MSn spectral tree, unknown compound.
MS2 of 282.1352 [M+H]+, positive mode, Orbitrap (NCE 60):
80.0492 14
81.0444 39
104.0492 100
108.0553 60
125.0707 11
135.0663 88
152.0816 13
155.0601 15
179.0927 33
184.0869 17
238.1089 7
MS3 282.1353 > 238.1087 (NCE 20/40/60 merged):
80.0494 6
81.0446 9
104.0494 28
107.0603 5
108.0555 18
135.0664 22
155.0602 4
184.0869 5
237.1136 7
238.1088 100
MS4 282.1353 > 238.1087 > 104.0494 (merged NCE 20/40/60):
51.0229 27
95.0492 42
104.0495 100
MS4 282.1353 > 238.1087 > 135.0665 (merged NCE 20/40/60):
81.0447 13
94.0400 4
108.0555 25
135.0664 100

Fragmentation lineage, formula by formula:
C15H16N5O+ -(C2H4O)-> C13H12N5+
- Predicted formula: C15H15N5O
- Proposed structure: N(c1cnn(CCO)c1)c1ccnc(-c2ccccc2)n1
